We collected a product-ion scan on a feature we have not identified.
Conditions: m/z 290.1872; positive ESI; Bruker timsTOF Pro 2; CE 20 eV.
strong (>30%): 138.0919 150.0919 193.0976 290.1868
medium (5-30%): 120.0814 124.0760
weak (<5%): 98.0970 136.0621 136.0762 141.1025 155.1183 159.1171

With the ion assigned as [M+H]+, the free molecule has mass 290.1872 - 1.0073 = 289.1799.
10 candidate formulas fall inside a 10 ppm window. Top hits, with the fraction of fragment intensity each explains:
C9H23N9S +0.7 ppm, 40%
C16H23N3O2 +3.1 ppm, 99%
C11H24ClN7 +6.1 ppm, 73%
C9H20FN9O +8.4 ppm, 62%
Selected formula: C16H23N3O2 (error +3.1 ppm, RDBE 7).
Fragments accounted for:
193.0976 C10H13N2O2+, loss of C6H11N
150.0919 C9H12NO+, loss of C7H12N2O
138.0919 C8H12NO+, loss of C8H12N2O
124.0760 C7H10NO+, loss of C9H14N2O
120.0814 C8H10N+, loss of C8H14N2O2
98.0970 C6H12N+, loss of C10H12N2O2
Portions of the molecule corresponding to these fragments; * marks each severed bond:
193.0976 *C(=O)NCc1c(C)cc(C)nc1OC
150.0919 *Cc1c(C)cc(C)nc1OC
138.0919 *c1c(C)cc(C)nc1OC
124.0760 *C(=O)N(CC=C)CC=C
The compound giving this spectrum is 1-[(2-methoxy-4,6-dimethylpyridin-3-yl)methyl]-3,3-bis(prop-2-en-1-yl)urea, C16H23N3O2, SMILES C=CCN(CC=C)C(=O)NCc1c(C)cc(C)nc1OC.
